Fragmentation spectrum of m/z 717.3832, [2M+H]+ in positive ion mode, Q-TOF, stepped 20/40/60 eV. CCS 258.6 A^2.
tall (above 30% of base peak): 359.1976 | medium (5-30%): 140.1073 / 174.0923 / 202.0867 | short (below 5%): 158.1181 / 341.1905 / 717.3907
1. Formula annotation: C20H26N2O4
2. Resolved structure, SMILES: O=C(O)CCC1CCCN(C(=O)Cc2ccc(N3CCCC3=O)cc2)C1
